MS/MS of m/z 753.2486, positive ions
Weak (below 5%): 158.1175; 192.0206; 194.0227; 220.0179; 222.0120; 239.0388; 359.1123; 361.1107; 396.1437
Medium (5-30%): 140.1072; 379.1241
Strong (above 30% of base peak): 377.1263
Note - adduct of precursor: [2M+H]+. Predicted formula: C19H21ClN2O4. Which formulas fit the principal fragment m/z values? 377.1263 C19H22ClN2O4+, 220.0179 C11H7ClNO2+, 192.0206 C10H7ClNO+, 158.1175 C8H16NO2+, 140.1072 C8H14NO+. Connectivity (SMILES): O=C(O)CCC1CCCCN1C(=O)Cc1coc(-c2ccc(Cl)cc2)n1. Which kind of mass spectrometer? Bruker timsTOF Pro 2. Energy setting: 60 eV. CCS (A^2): 255.0.
